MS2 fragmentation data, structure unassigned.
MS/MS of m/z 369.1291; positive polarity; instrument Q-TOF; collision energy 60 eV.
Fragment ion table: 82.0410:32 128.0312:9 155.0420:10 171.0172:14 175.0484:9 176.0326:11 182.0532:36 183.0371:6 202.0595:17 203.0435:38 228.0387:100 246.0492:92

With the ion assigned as [M+H]+, the free molecule has mass 369.1291 - 1.0073 = 368.1218.
Of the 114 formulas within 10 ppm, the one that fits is C15H15F3N6O2 (+2.6 ppm, RDBE 10).
Interpreting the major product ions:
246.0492 C9H7F3N3O2+, loss of C6H9N3
228.0387 C9H5F3N3O+, loss of C6H11N3O
202.0595 C8H7F3N3+, loss of C7H9N3O2
In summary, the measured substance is CC(C)n1ncnc1Cn1c(=O)c2ccc(C(F)(F)F)nc2n(C)c1=O, of composition C15H15F3N6O2.
